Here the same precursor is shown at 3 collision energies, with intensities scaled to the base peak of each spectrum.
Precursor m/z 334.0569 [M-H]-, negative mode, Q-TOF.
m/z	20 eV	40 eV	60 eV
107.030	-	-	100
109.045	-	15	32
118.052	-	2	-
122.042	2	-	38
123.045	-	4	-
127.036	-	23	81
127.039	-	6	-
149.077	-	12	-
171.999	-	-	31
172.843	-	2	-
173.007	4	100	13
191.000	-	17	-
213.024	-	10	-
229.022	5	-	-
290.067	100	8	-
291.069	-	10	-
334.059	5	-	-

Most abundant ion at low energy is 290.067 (C12H14F2NO3S-); at high energy it is 107.030 (C7H4F-).
For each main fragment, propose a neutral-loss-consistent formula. 290.067 C12H14F2NO3S-; 173.007 C7H6FO2S-; 127.036 C7H5F2-; 109.045 C7H6F-; 107.030 C7H4F-. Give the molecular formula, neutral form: C13H15F2NO5S. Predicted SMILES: Cc1cc(S(=O)(=O)N2CCOCC2CC(=O)O)c(F)cc1F. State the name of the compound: 2-[4-(2,4-difluoro-5-methylbenzenesulfonyl)morpholin-3-yl]acetic acid.
